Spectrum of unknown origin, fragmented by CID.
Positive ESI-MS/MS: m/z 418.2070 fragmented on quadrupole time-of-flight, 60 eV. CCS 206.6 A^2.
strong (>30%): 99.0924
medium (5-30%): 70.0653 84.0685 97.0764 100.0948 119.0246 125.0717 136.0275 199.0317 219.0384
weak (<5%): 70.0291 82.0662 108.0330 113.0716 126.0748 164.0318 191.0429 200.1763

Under [M+H]+, neutral M equals 418.2070 - 1.0073 = 417.1997 Da.
Even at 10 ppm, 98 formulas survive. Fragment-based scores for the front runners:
C19H30F2N3O3P +1.1 ppm, 96%
C18H26F3N5O3 +2.3 ppm, 96%
C20H27N5O5 -3.6 ppm, 96%
Fragment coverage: C18H26F3N5O3 equals C20H27N5O5. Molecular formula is C18H26F3N5O3 (+2.3 ppm, RDBE 7).
Working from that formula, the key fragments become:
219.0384 C8H6F3N2O2+, loss of C10H21N3O
199.0317 C8H5F2N2O2+, loss of C10H22FN3O
99.0924 C5H11N2+, loss of C13H16F3N3O3
84.0685 C4H8N2+, loss of C14H19F3N3O3
70.0653 C4H8N+, loss of C14H19F3N4O3
Cleaved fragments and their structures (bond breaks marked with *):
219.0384 *C(=O)Nc1ccc(OCC(F)(F)F)nc1
99.0924 *CN1CCN(*)CC1
84.0685 *N1CCN(*)CC1
70.0653 *NC(C)CC
The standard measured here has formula C18H26F3N5O3 and structure C(Oc1ccc(NC(=O)N2CCN(CC(=O)NC(C)CC)CC2)cn1)C(F)(F)F.
